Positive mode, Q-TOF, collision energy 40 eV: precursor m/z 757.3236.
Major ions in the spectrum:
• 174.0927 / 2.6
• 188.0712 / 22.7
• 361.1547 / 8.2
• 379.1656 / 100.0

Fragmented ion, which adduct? [2M+H]+
What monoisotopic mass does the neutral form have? 378.1580
Q: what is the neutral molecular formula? C22H22N2O4
Key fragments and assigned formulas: 379.1656 C22H23N2O4+; 361.1547 C22H21N2O3+; 188.0712 C11H10NO2+
Output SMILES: O=C(O)C1CN(C(=O)c2cccc(N3CCCC3=O)c2)CC1c1ccccc1
